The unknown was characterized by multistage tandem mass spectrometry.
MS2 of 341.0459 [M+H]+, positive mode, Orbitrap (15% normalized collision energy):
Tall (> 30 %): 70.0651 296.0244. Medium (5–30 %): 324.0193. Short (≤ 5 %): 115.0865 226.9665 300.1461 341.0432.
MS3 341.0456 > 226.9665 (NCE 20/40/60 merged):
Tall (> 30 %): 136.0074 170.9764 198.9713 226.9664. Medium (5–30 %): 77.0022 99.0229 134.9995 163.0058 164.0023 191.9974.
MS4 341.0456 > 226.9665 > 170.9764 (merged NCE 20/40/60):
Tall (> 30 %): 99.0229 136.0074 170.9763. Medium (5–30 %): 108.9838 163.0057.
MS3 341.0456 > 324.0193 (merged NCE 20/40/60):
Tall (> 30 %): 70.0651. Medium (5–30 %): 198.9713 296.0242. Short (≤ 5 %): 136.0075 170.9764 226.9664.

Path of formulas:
C15H15Cl2N2O3+ -(C5H10N2O)-> C10H5Cl2O2+ -(C2O2)-> C8H5Cl2+
C15H15Cl2N2O3+ -(H3N)-> C15H12Cl2NO3+
What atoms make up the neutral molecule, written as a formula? C15H14Cl2N2O3. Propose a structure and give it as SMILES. NC(=O)C1CCCN1C(=O)Cc1coc2c(Cl)c(Cl)ccc12.
